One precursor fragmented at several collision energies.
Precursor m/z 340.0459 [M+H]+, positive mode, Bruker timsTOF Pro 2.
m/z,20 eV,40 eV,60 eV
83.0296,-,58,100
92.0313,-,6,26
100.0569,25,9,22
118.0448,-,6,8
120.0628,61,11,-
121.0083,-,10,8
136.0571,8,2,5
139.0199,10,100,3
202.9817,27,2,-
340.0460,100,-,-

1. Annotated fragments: 120.0628 C5H8F2N+; 100.0569 C5H7FN+; 92.0313 C3H4F2N+; 83.0296 C5H4F+
2. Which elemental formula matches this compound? C12H12F3NO5S
3. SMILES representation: O=C(O)c1ccc(S(=O)(=O)N2CCC(O)C(F)(F)C2)cc1F
4. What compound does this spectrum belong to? 4-[(3,3-difluoro-4-hydroxypiperidin-1-yl)sulfonyl]-2-fluorobenzoic acid
